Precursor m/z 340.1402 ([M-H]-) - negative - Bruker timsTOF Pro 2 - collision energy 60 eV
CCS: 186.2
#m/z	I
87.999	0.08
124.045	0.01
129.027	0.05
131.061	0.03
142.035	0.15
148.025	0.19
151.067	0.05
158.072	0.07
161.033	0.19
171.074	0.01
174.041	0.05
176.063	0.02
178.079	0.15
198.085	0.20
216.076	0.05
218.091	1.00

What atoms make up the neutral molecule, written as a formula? C15H18F3N5O
Deduced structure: Cn1nccc1CC(=O)N1CCCC(c2ncc(C(F)(F)F)[nH]2)C1
